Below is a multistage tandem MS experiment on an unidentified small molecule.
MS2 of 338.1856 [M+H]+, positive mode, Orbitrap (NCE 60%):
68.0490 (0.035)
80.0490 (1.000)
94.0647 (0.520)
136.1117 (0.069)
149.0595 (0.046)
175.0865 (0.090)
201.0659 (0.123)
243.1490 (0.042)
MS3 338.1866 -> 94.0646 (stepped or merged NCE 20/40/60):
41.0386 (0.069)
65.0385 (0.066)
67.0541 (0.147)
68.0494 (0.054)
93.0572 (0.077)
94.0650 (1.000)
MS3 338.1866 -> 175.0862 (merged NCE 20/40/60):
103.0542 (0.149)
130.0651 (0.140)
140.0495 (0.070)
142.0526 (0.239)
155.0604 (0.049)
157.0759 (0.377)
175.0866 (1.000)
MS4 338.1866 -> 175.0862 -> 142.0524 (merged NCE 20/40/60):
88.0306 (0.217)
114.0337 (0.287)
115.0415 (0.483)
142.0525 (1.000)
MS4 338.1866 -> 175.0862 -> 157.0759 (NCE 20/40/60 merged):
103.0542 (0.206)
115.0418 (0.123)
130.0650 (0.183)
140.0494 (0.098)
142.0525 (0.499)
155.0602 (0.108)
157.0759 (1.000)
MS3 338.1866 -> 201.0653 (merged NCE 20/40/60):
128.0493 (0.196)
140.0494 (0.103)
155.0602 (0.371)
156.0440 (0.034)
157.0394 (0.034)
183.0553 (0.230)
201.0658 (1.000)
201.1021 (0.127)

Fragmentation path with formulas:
C20H24N3O2+ -(C14H16N2O2)-> C6H8N+
C20H24N3O2+ -(C10H13NO)-> C10H11N2O+ -(CH5O)-> C9H6N2+
C20H24N3O2+ -(C10H13NO)-> C10H11N2O+ -(H2O)-> C10H9N2+
C20H24N3O2+ -(C9H15N)-> C11H9N2O2+
Which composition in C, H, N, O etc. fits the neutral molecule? C20H23N3O2
Proposed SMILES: [nH]1c(=O)cc(C)c2ccc(NC(=O)C(CC(C)C)n3cccc3)cc12
